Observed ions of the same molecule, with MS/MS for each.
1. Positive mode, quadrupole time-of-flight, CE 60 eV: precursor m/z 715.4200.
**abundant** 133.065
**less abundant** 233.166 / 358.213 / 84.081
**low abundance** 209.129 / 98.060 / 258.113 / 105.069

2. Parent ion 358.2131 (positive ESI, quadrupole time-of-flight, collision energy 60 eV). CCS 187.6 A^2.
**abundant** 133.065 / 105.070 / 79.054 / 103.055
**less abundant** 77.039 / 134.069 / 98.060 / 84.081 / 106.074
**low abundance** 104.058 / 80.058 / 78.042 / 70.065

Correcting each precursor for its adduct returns 357.2064 from 715.4200 as [2M+H]+; 357.2058 from 358.2131 as [M+H]+.
1. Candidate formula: C20H27N3O3
2. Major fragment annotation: from the [2M+H]+ precursor, 358.213 C20H28N3O3+; 233.166 C14H21N2O+; 209.129 C11H17N2O2+; 133.065 C9H9O+; 84.081 C5H10N+
3. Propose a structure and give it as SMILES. CCc1ccc(C(=O)NC2CCCN(C(=O)C3CCCC(=O)N3)C2)cc1
